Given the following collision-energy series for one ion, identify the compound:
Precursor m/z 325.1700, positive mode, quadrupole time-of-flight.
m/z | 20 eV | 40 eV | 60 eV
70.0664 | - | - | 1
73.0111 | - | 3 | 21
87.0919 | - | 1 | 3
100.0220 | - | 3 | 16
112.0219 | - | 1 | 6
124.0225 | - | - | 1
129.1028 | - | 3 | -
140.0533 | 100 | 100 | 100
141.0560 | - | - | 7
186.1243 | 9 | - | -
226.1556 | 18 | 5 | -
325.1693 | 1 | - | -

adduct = [M+H]+
fragments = 226.1556 C11H20N3O2+, 140.0533 C7H10NS+, 100.0220 C4H6NS+
formula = C15H24N4O2S
smiles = CC(=O)N1CCN(C(=O)CNC(C)(C)c2ncc(C)s2)CC1
